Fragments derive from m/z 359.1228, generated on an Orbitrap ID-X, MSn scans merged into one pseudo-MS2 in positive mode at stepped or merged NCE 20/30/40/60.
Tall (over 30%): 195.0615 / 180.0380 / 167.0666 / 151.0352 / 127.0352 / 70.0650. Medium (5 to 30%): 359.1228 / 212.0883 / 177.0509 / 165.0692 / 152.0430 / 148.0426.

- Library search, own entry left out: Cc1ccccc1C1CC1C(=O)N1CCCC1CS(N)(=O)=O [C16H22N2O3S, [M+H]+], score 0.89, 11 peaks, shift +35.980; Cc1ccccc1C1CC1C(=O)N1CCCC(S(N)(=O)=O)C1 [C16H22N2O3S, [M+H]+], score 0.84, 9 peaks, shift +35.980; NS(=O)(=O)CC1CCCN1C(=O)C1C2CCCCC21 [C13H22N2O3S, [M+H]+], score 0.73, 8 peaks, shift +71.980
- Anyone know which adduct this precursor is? [M+H]+
- Which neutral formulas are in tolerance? C27H15F (-0.7 ppm), C21H23ClOS (-0.8 ppm), C14H22F4N2S2 (-1.5 ppm), C16H20F2N2O3S (-2.1 ppm), C17H24FO3PS (-3.5 ppm); 48 CHNOPSFCl formulas within 5 ppm
- Deduce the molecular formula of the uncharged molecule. C16H20F2N2O3S
- Precursor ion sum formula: C16H21F2N2O3S+
- Determine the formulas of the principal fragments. 195.0615 C11H9F2O+; 180.0380 C10H6F2O+; 167.0666 C10H9F2+
- Which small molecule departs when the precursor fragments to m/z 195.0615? C5H12N2O2S
- Top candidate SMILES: CC1(c2ccc(F)c(F)c2)CC1C(=O)NC1CC(NS(C)(=O)=O)C1
